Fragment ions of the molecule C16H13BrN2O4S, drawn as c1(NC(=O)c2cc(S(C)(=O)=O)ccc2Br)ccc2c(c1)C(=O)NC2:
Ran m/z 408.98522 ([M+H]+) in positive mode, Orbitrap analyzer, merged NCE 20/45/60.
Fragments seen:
<productMz>408.98530 260.92141 186.93884 184.95940 182.94380 181.93602 107.04883 97.01052</productMz>
<intensity>0.22 1.00 0.04 0.04 0.18 0.06 0.06 0.03</intensity>
<ann>"C16H14BrN2O4S+" "C8H6BrO3S+" "" "C7H6BrO+" "C7H4BrO+" "C7H3BrO+" "" ""</ann>
